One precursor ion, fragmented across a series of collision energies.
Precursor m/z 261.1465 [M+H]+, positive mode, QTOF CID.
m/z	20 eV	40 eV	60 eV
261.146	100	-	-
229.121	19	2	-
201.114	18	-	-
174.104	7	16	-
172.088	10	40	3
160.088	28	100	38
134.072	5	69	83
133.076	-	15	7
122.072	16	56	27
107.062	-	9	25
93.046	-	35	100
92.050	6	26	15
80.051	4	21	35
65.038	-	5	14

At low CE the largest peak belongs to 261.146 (C12H17N6O+); by high CE, 93.046 (C5H5N2+) is largest.
1. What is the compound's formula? C12H16N6O
2. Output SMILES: COC1CN(c2nccc(C)n2)CC1c1c[nH]nn1
